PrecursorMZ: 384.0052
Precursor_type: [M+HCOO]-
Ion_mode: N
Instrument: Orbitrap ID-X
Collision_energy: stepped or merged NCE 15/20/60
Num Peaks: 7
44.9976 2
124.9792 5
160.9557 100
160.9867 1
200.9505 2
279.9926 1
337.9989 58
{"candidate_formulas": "C8H11Cl2N7O2S (-0.6 ppm), C7H2F5N9S (-1.2 ppm), C10H14Cl2F3NO2S (-1.3 ppm), C15H11Cl2NO4 (+1.4 ppm), C12H13ClF2NO2PS (+2.6 ppm); 51 CHNOPSFCl formulas within 5 ppm", "formula": "C15H11Cl2NO4", "smiles": "Clc1ccc(OCC(=O)Nc2ccc3c(c2)OCO3)c(Cl)c1", "name": "N-(1,3-benzodioxol-5-yl)-2-(2,4-dichlorophenoxy)acetamide"}
